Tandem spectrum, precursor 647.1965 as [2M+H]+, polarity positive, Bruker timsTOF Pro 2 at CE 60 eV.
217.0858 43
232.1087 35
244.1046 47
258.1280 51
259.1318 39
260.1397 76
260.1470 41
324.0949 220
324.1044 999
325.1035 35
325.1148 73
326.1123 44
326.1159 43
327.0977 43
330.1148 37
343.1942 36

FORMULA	C14H17N3O4S
FRAGMENTS	260.1397 C14H18N3O2+, 232.1087 C12H14N3O2+
SMILES	COc1ccc(-c2nnc3n2CCS(=O)(=O)CC3)cc1OC
NAME	3-(3,4-dimethoxyphenyl)-5H,6H,8H,9H-7lambda6-[1,2,4]triazolo[4,3-d][1,4]thiazepine-7,7-dione
